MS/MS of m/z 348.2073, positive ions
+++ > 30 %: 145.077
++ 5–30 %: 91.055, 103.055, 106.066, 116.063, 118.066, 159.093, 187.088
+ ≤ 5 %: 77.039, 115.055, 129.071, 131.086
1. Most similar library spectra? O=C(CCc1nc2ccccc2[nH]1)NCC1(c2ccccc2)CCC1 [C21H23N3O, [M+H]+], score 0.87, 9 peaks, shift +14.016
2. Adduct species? [M+H]+
3. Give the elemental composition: C22H25N3O
4. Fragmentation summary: 187.088 C11H11N2O+; 159.093 C10H11N2+; 145.077 C9H9N2+; 103.055 C8H7+; 91.055 C7H7+
5. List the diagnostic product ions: 77.039 = phenyl
6. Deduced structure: Cc1cccc2[nH]c(CCC(=O)N(C)CC3(c4ccccc4)CC3)nc12
7. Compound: N-methyl-3-(4-methyl-1H-1,3-benzodiazol-2-yl)-N-[(1-phenylcyclopropyl)methyl]propanamide
8. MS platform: Bruker timsTOF Pro 2
9. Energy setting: 60 eV
10. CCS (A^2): 181.8
